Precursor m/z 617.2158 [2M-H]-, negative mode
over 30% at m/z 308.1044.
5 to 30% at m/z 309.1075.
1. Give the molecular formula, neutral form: C17H15N3O3
2. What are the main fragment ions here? 308.1044 C17H14N3O3-
3. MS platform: Bruker timsTOF Pro 2
4. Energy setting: 20 eV
5. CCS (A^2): 244.9
